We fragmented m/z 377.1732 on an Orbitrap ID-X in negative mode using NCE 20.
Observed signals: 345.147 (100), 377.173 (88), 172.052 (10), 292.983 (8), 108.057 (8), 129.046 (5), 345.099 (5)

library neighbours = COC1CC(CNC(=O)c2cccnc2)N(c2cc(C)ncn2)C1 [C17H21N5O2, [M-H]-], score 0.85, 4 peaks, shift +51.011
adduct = [M-H]-
formula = C20H22N6O2
fragments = 345.147 C19H17N6O-, 172.052 C9H6N3O-, 129.046 C8H5N2-, 108.057 C5H6N3-
smiles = COC1CC(CNC(=O)c2cnc3cnccc3c2)N(c2cc(C)ncn2)C1
